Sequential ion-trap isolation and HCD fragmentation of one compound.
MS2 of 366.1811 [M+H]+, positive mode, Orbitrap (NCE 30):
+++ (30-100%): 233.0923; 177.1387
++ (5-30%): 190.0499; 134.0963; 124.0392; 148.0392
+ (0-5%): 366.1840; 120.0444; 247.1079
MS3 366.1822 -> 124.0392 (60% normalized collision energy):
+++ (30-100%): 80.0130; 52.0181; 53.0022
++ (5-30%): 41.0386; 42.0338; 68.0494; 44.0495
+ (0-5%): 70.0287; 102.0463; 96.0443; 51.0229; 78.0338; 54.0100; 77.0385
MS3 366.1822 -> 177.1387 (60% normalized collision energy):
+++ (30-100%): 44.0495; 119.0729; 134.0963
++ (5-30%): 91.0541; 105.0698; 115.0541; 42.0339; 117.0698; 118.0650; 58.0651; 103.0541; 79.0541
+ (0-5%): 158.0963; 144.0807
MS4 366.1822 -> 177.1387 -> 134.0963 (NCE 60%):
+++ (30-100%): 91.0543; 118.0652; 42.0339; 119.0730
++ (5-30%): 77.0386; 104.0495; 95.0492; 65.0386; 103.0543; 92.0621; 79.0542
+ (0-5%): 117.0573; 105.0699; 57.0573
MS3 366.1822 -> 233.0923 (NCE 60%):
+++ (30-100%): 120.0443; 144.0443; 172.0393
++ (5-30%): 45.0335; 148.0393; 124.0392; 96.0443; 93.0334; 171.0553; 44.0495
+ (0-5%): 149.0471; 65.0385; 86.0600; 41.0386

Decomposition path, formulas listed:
C21H24N3O3+ -(C15H18N2O)-> C6H6NO2+
C21H24N3O3+ -(C10H7NO3)-> C11H17N2+ -(C2H5N)-> C9H12N+
C21H24N3O3+ -(C9H11N)-> C12H13N2O3+
{"formula": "C21H23N3O3", "smiles": "CN1CCN(C(=O)CC2Oc3ccccc3NC2=O)C(c2ccccc2)C1", "name": "2-[2-(4-methyl-2-phenylpiperazin-1-yl)-2-oxoethyl]-3,4-dihydro-2H-1,4-benzoxazin-3-one"}
